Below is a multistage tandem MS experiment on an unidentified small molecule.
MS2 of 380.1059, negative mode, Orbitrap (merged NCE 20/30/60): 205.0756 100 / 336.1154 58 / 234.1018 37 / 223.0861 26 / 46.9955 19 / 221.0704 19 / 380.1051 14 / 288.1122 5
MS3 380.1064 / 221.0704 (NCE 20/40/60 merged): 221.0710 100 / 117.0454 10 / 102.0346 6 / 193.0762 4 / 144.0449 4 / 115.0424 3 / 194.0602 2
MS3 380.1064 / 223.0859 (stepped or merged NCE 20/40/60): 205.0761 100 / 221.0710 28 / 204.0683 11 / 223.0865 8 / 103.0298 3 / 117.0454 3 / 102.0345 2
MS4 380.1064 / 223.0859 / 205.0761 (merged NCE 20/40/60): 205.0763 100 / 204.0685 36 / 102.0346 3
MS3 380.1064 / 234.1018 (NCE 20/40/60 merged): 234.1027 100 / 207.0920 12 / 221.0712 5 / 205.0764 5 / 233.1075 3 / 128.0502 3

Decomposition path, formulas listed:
C20H18N3O3S-, minus C6H9NO2S gives C14H9N2O-
C20H18N3O3S-, minus C6H7NO2S gives C14H11N2O-, minus H2O gives C14H9N2-
C20H18N3O3S-, minus C5H6O3S gives C15H12N3-
Q: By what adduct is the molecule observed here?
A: [M-H]-
Q: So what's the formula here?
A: C20H19N3O3S
Q: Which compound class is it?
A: Organic acids and derivatives > Carboxylic acids and derivatives > Amino acids, peptides, and analogues
Q: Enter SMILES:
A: CSCCC(NC(=O)c1cc(-c2ccccn2)nc2ccccc12)C(=O)O
